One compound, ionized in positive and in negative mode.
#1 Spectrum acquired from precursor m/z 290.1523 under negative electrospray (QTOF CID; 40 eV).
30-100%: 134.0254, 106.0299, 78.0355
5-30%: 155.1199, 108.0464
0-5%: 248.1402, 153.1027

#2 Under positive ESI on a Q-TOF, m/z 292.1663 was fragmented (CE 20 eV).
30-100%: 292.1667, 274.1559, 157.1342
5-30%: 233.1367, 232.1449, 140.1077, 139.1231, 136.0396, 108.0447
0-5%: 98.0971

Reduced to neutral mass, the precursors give 291.1596 from 290.1523 as [M-H]-; 291.1590 from 292.1663 as [M+H]+.
Formula	C15H21N3O3
Fragments	from the [M+H]+ precursor, 274.1559 C15H20N3O2+; 232.1449 C13H18N3O+; 157.1342 C8H17N2O+; 140.1077 C8H14NO+; 136.0396 C7H6NO2+
Smiles	CC(=O)NCC1CCCCN1C(=O)Cc1ccc(O)cn1
